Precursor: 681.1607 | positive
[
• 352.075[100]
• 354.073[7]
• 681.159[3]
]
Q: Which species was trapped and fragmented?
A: [2M+Na]+
Q: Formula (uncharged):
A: C15H20ClNO3S
Q: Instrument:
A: Bruker timsTOF Pro 2
Q: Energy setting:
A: stepped 20/40/60 eV
Q: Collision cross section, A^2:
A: 257.7
